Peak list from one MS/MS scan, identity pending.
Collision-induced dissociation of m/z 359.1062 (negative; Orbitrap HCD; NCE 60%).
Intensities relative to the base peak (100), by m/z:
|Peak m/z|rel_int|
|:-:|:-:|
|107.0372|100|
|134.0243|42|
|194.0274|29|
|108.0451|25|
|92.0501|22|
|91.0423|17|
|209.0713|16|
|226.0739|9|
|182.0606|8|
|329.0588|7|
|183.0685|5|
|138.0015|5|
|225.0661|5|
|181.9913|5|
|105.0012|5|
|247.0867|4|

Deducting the [M-H]- adduct from the precursor gives 359.1062 + 1.0073 = 360.1135 Da.
56 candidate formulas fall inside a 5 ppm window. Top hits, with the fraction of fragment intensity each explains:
C12H21N6O3PS +0.4 ppm, 98%
C11H17FN8O3S +1.8 ppm, 98%
C18H20N2O4S -2.5 ppm, 100%
Equal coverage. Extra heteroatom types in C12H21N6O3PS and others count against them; C18H20N2O4S stands (-2.5 ppm, RDBE 10).
Identify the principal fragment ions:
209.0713 C13H9N2O-, loss of C5H10O3S
194.0274 C9H8NO2S-, loss of C9H11NO2
134.0243 C7H4NO2-, loss of C11H15NO2S
108.0451 C6H6NO-, loss of C12H13NO3S
107.0372 C6H5NO-, loss of C12H14NO3S
92.0501 C6H6N-, loss of C12H13NO4S
91.0423 C6H5N-, loss of C12H14NO4S
Confirmed: C(C)Oc1ccccc1NC(=O)c1ccccc1NS(=O)(=O)C1CC1 (C18H20N2O4S).
Class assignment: Anilides
